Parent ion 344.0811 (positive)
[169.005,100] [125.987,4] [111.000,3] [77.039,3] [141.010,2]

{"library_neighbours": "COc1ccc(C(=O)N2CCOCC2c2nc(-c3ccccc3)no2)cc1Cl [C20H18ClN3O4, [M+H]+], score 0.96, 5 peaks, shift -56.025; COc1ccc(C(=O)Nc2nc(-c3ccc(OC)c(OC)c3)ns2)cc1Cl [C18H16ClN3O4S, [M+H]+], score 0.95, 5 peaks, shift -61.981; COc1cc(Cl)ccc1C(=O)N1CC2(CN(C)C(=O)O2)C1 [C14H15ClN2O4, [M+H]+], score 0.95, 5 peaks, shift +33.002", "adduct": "[M+H]+", "neutral_mass": "343.0724", "formula": "C17H14ClN3O3", "fragments": "169.005 C8H6ClO2+, 111.000 C6H4Cl+", "diagnostic_ions": "77.039 = phenyl", "smiles": "COc1ccc(C(=O)OCc2nc(N)c3ccccc3n2)c(Cl)c1", "instrument": "Bruker timsTOF Pro 2", "collision_energy": "40 eV", "ccs": "178.7"}
